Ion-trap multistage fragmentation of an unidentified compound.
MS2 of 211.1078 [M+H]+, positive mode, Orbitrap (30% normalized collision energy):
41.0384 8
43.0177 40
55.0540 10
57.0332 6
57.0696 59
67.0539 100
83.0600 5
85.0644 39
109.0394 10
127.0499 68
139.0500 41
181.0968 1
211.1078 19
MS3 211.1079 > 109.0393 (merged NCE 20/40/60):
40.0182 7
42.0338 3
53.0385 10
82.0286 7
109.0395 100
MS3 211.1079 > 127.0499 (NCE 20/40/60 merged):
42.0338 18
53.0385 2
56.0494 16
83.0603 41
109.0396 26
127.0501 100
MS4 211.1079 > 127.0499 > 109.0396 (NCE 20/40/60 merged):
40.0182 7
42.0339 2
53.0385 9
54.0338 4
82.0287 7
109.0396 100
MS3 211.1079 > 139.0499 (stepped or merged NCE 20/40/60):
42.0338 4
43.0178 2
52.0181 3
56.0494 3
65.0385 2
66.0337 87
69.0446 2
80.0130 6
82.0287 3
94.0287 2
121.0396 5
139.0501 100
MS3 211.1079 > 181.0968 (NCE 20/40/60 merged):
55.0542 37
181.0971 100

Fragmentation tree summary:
C10H15N2O3+ -(C5H10O2)-> C5H5N2O+
C10H15N2O3+ -(C5H8O)-> C5H7N2O2+ -(H2O)-> C5H5N2O+
C10H15N2O3+ -(C4H8O)-> C6H7N2O2+
C10H15N2O3+ -(CH2O)-> C9H13N2O2+
1. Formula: C10H14N2O3
2. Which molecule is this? 5-methyl-1-(oxan-4-yl)-1H-pyrazole-4-carboxylic acid
3. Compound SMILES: Cc1c(C(=O)O)cnn1C1CCOCC1
